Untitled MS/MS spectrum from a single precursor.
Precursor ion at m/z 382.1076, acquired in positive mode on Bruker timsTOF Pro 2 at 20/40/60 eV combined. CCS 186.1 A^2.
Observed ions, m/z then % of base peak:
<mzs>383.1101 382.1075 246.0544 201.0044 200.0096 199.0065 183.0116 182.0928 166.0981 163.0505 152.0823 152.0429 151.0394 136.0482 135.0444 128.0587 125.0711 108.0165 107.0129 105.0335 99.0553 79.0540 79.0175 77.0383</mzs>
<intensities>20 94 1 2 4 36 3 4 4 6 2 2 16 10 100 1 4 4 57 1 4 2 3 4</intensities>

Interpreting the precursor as [M+H]+ gives M = 382.1076 - 1.0073, i.e. 381.1003 Da.
There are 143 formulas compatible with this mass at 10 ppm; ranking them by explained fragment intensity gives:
C17H15N7O2S -1.2 ppm, 93%
C14H13F2N7O4 +1.6 ppm, 93%
C16H19N3O6S +2.3 ppm, 93%
C17H15N7O2S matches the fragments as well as C16H19N3O6S; still, the formula is C16H19N3O6S (+2.3 ppm, RDBE 9).
Reading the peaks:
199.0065 C8H7O4S+, loss of C8H13N3O2
163.0505 C8H7N2O2+, loss of C8H13NO4S
135.0444 C8H7O2+, loss of C8H13N3O4S
125.0711 C6H9N2O+, loss of C10H11NO5S
107.0129 C6H3O2+, loss of C10H17N3O4S
Which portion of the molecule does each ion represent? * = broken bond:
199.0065 *S(=O)(=O)c1ccc2c(c1)OCCO2
135.0444 *c1ccc2c(c1)OCCO2
125.0711 *CC(*)c1nnc(CC)o1
Conclusion: 4-(2,3-dihydro-1,4-benzodioxine-6-sulfonyl)-2-(5-ethyl-1,3,4-oxadiazol-2-yl)morpholine, C16H19N3O6S, CCc1nnc(C2CN(S(=O)(=O)c3ccc4c(c3)OCCO4)CCO2)o1.
Positional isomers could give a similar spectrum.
